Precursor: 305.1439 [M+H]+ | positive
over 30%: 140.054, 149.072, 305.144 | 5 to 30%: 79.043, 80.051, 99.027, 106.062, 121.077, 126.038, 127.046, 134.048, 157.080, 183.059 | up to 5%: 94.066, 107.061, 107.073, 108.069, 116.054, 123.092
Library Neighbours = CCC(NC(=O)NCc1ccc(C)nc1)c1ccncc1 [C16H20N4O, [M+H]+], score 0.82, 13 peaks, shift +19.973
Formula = C15H20N4OS
Precursor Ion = C15H21N4OS+
Fragments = 183.059 C8H11N2OS+, 157.080 C7H13N2S+, 149.072 C8H9N2O+, 140.054 C7H10NS+, 127.046 C6H9NS+
Smiles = N(CCc1sc(C)nc1C)C(=O)NC(C)c1ccncc1
Name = 3-[2-(2,4-dimethyl-1,3-thiazol-5-yl)ethyl]-1-[1-(pyridin-4-yl)ethyl]urea
Instrument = Bruker timsTOF Pro 2
Collision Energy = stepped 20/40/60 eV
Ccs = 161.3
